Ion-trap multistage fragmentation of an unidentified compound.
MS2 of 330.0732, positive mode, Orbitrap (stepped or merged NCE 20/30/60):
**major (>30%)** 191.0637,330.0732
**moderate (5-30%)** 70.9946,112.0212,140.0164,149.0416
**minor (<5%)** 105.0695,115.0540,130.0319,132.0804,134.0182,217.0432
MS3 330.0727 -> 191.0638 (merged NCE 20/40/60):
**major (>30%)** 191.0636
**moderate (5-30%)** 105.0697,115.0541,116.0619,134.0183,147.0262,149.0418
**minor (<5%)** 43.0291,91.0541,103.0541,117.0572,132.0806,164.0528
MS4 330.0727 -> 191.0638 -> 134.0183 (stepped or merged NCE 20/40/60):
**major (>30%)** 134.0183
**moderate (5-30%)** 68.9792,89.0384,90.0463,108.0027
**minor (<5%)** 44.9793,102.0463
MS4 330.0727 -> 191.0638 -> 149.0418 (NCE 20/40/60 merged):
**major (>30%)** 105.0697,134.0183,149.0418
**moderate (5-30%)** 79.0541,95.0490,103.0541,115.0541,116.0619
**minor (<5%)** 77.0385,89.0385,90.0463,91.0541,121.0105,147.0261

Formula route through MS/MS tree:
C16H16N3OS2+ -(C6H5NOS)-> C10H11N2S+ -(CH2N2)-> C9H9S+
ADDUCT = [M+H]+
FORMULA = C16H15N3OS2
SMILES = Cc1nc(CC(=O)Nc2nc(-c3ccccc3)c(C)s2)cs1
NAME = 2-(2-METHYL-1,3-THIAZOL-4-YL)-N-(5-METHYL-4-PHENYL-1,3-THIAZOL-2-YL)ACETAMIDE
